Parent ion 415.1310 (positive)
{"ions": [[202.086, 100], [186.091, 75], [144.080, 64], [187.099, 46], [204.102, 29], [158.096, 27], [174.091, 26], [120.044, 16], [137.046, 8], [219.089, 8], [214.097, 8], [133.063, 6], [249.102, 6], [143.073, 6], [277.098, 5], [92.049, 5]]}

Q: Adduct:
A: [M+H]+
Q: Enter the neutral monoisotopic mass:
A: 414.1249
Q: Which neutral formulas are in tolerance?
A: C22H23FN2OS2 (+0.3 ppm), C12H22N4O12 (+0.7 ppm), C12H27ClF3N4O2PS (+1.0 ppm), C21H19FN2O6 (+2.4 ppm), C21H22N2O5S (-2.9 ppm); 113 CHNOPSFCl formulas within 5 ppm
Q: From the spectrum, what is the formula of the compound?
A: C21H22N2O5S
Q: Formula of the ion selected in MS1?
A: C21H23N2O5S+
Q: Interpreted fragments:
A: 187.099 C12H13NO+, 186.091 C12H12NO+, 174.091 C11H12NO+, 158.096 C11H12N+, 144.080 C10H10N+, 143.073 C10H9N+, 137.046 C7H7NO2+, 120.044 C7H6NO+
Q: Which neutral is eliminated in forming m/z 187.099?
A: C9H10NO4S
Q: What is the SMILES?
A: O=C1CCc2cc(S(=O)(=O)Nc3ccccc3C(=O)OCC)cc3c2N1CCC3
Q: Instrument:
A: Orbitrap ID-X
Q: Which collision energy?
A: NCE 60%
